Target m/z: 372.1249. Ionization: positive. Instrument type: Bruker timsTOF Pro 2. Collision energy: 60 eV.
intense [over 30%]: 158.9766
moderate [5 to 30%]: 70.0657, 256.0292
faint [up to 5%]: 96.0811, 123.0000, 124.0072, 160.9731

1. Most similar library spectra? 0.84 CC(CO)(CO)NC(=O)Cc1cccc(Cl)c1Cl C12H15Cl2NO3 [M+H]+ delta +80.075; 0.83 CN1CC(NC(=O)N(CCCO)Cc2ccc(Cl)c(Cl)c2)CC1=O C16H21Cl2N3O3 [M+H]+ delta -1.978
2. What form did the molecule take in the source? [M+H]+
3. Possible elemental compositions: C16H14F5N5 (+1.9 ppm), C17H23Cl2N3O2 (+2.4 ppm), C11H23ClF4N3O2P (+6.4 ppm); 105 CHNOPSFCl formulas within 10 ppm
4. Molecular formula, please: C17H23Cl2N3O2
5. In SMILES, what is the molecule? CN(C)C(=O)CN1CCC(NC(=O)Cc2ccc(Cl)c(Cl)c2)CC1
6. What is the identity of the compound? 2-{4-[2-(3,4-dichlorophenyl)acetamido]piperidin-1-yl}-N,N-dimethylacetamide
